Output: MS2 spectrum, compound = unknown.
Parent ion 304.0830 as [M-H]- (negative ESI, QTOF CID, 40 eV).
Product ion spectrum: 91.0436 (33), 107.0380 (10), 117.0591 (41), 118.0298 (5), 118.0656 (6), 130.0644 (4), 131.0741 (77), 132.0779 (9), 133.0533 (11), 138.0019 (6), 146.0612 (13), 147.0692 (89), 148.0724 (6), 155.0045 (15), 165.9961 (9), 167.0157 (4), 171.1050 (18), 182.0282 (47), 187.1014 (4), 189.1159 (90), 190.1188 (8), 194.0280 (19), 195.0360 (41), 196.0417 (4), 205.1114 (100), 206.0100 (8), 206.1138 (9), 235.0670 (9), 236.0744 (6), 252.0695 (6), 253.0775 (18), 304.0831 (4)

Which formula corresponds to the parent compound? C13H17F2NO3S
Please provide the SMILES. S(=O)(=O)(c1ccc(NC2CCC(O)CC2)cc1)C(F)F
